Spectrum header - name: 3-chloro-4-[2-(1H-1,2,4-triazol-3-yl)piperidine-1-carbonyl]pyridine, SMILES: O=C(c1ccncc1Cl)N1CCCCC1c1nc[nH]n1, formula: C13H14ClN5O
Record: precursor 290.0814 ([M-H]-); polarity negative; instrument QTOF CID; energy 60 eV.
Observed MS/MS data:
intense (> 30 %): 107.0492
moderate (5–30 %): 118.0409 / 134.0721 / 177.0777
faint (≤ 5 %): 81.0337 / 106.0436 / 120.0562
CCS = 163.4
